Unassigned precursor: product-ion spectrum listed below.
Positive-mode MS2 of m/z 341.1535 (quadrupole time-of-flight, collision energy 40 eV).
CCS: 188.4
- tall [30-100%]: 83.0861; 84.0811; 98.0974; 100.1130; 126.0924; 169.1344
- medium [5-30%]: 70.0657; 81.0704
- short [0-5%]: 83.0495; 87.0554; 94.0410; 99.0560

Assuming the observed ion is [M+H]+, M is 341.1535 - 1.0073 = 340.1462 Da.
Taking C16H24N2O4S from the 58 candidates at 10 ppm (+1.6 ppm error, RDBE 6).
So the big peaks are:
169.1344 C9H17N2O+, loss of C7H8O3S
126.0924 C7H12NO+, loss of C9H13NO3S
100.1130 C6H14N+, loss of C10H11NO4S
98.0974 C6H12N+, loss of C10H13NO4S
83.0861 C6H11+, loss of C10H14N2O4S
Bond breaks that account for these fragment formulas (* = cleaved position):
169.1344 *CCNC(=O)N1CCCC(C)C1
126.0924 *C(=O)N1CCCC(C)C1
100.1130 *N1CCCC(C)C1
98.0974 *N1CCCC(C)C1
It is N-[2-(4-methanesulfonylphenoxy)ethyl]-3-methylpiperidine-1-carboxamide, C16H24N2O4S; SMILES string CC1CCCN(C(=O)NCCOc2ccc(S(C)(=O)=O)cc2)C1.
